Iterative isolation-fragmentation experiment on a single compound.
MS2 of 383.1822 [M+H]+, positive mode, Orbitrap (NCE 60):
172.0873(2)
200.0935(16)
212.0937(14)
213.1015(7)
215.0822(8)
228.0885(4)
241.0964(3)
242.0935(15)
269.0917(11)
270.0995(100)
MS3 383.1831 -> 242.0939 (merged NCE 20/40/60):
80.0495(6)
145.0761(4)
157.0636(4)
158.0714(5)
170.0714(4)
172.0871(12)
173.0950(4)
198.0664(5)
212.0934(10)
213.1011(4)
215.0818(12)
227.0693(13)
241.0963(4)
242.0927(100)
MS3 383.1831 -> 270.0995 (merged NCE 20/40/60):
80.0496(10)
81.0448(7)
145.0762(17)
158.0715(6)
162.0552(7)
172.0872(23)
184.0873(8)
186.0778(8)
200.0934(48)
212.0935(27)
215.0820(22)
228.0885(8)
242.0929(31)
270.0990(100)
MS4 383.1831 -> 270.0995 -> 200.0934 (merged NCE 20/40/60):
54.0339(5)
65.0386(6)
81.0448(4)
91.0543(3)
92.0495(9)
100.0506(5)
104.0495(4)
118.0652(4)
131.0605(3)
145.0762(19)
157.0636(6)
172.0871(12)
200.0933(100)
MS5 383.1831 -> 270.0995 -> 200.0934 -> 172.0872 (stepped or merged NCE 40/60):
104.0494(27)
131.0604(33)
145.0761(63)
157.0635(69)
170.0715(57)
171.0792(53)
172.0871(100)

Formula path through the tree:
C19H23N6O3+ -(C6H11NO)-> C13H12N5O2+ -(C3H2O2)-> C10H10N5+ -(N2)-> C10H10N3+
formula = C19H22N6O3
class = Benzenoids / Phenol ethers
smiles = CC(Oc1ccc2c(c1)OCCn1cc(-c3ncnn3C(C)C)nc1-2)C(N)=O
